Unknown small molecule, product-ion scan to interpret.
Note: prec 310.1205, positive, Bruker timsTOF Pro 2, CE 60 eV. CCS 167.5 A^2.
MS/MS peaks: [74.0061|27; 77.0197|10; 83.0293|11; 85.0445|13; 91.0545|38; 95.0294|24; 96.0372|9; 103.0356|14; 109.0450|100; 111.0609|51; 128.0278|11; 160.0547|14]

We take [M+H]+, so the intact neutral weighs 310.1205 - 1.0073 = 309.1132 Da.
The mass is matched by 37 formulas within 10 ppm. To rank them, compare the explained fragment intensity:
C12H18F3N3OS +3.1 ppm, 100%
C15H17F2N3S +6.8 ppm, 100%
C14H22ClF2NS +0.9 ppm, 96%
C12H21F2N3S2 -4.1 ppm, 96%
Tie-break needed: C12H18F3N3OS = C15H17F2N3S on fragment coverage. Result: C12H18F3N3OS (+3.1 ppm, RDBE 4).
Formulas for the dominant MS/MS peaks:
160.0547 C5H10N3OS+, loss of C7H9F3
128.0278 C4H6N3S+, loss of C8H13F3O
111.0609 C7H8F+, loss of C5H11F2N3OS
109.0450 C7H6F+, loss of C5H13F2N3OS
103.0356 C5H5F2+, loss of C7H14FN3OS
91.0545 C7H7+, loss of C5H12F3N3OS
85.0445 C5H6F+, loss of C7H13F2N3OS
83.0293 C5H4F+, loss of C7H15F2N3OS
77.0197 C3H3F2+, loss of C9H16FN3OS
Which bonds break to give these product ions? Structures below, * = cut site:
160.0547 *N(C)c1nnc(COC)s1
128.0278 *Cc1nnc(N(*)C)s1
Solution: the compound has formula C12H18F3N3OS and SMILES COCc1nnc(N(C)C2CCC(C(F)(F)F)CC2)s1.
